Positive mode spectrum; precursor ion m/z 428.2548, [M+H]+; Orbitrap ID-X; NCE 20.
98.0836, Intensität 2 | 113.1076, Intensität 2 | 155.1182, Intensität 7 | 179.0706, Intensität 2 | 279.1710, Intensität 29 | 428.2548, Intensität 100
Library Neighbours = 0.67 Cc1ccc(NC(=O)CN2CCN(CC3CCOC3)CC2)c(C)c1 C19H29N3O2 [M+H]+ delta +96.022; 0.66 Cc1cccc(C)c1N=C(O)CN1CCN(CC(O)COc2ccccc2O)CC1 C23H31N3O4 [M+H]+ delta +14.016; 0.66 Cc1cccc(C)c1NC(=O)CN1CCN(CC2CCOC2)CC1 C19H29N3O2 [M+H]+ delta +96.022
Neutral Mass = 427.2471
Candidate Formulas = C24H39ClFNS (-0.1 ppm), C24H33N3O4 (+1.0 ppm), C19H36F3N3O2S (-1.2 ppm), C21H37ClF3NO2 (+2.4 ppm), C21H40ClF2NOS (-2.8 ppm); 35 CHNOPSFCl formulas within 5 ppm
Formula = C24H33N3O4
Name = ranolazine
Smiles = COc1ccccc1OCC(O)CN1CCN(CC(=O)Nc2c(C)cccc2C)CC1
